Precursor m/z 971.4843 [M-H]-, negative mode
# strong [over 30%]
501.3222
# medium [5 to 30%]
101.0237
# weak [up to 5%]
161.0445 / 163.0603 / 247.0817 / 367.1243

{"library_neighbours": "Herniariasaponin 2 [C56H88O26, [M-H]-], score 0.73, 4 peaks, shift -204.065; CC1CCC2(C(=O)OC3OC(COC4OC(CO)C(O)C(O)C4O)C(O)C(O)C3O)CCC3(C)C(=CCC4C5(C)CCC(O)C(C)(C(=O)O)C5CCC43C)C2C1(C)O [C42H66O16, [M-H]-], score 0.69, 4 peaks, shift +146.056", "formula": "C48H76O20", "np_class": "Terpenoids / Triterpenoids / Lupane triterpenoids", "groups": "carboxylic acid; ester; alcohol; glycoside; steroid-type tetracycle", "smiles": "C=C(C)C1CCC2(C(=O)OC3OC(COC4OC(CO)C(OC5OC(C)C(O)C(O)C5O)C(O)C4O)C(O)C(O)C3O)CCC3(C)C(CC(O)C4C5(C)C(CC(=O)O)OC(C)(C)C5CCC43C)C12", "name": "Isochiisanoside", "instrument": "Orbitrap ID-X", "collision_energy": "NCE 30"}
